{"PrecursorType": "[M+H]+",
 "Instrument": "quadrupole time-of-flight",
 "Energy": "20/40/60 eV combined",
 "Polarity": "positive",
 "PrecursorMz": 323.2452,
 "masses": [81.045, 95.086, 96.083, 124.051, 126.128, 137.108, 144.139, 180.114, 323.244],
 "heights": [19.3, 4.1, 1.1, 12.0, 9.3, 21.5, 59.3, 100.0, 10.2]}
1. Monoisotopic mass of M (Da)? 322.2369
2. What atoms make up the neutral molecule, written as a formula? C17H30N4O2
3. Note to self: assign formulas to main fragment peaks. 180.114 C9H14N3O+; 144.139 C8H18NO+; 137.108 C8H13N2+
4. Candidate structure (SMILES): CC(C)Cn1ccnc1CNC(=O)N(C)CC1CCCCC1O
